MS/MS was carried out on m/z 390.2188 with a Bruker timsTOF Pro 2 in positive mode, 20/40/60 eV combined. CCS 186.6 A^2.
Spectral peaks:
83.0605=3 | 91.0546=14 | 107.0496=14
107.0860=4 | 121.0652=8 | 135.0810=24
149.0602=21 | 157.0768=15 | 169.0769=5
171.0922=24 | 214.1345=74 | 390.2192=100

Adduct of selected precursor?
[M+H]+
neutral_monoisotopic_mass:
389.2103
Proposed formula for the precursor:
C24H28N3O2+
Which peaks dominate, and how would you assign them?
214.1345 C13H16N3+; 171.0922 C11H11N2+; 135.0810 C9H11O+
Give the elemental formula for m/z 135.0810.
C9H11O+
List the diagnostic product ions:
91.0546 = benzyl/tropylium
Formula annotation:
C24H27N3O2
Which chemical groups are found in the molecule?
amide, aniline nitrogen, benzene ring, pyridine, piperazine
Output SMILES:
O(CC)c1ccccc1CCC(=O)N1CCN(c2cncc3ccccc23)CC1
Substance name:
3-(2-ethoxyphenyl)-1-[4-(isoquinolin-4-yl)piperazin-1-yl]propan-1-one
